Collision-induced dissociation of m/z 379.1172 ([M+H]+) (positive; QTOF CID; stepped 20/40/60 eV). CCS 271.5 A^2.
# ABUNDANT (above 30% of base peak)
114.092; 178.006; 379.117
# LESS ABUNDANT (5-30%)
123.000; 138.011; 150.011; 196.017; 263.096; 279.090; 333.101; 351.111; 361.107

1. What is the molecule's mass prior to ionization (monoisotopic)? 378.1095
2. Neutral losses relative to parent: H2O (water) to 361.107
3. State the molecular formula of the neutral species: C17H19ClN4O4
4. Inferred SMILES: O=C(O)CCN(CC1CCCO1)C(=O)c1cn(-c2ccccc2Cl)nn1
5. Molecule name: 3-{1-[1-(2-chlorophenyl)-1H-1,2,3-triazol-4-yl]-N-[(oxolan-2-yl)methyl]formamido}propanoic acid
